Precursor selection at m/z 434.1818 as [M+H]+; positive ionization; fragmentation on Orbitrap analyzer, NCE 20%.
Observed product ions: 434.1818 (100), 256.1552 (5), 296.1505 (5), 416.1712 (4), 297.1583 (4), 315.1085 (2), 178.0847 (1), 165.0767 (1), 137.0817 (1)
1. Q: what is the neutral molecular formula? C23H23N5O4
2. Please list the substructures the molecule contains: amide, aniline nitrogen, benzene ring, piperazine, pyrimidine
3. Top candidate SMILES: O=C(COc1ccc2c(c1)OCO2)Nc1cc(N2CCN(c3ccccc3)CC2)ncn1
